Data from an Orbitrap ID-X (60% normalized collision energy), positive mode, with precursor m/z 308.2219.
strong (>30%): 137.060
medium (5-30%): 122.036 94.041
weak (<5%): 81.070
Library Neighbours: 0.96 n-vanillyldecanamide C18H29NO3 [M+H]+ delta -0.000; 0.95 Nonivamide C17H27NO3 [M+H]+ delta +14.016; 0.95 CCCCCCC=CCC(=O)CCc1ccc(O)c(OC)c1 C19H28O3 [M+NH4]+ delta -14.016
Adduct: [M+H]+
Neutral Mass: 307.2147
Candidate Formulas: C18H29NO3 (-0.4 ppm), C15H30FNO4 (-4.1 ppm), C11H26FN7O2 (+4.6 ppm); 7 CHNOPSFCl formulas within 5 ppm
Formula: C18H29NO3
Fragments: 137.060 C8H9O2+; 122.036 C7H6O2+; 94.041 C6H6O+
Class: Benzenoids > Phenols > Methoxyphenols
Np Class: Alkaloids; Pseudoalkaloids; Capsaicins and Capsaicinoids
Smiles: COc1cc(CNC(=O)CCCCCCC(C)C)ccc1O
Name: Dihydrocapsaicin
